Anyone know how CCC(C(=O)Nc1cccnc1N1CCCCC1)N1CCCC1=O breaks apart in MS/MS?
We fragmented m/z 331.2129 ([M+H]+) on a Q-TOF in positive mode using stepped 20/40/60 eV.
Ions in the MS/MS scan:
69.034 [4]
98.097 [5]
112.113 [20]
126.092 [100]
154.087 [7]
202.098 [2]
313.203 [15]
331.213 [50]
Collision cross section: 179.8
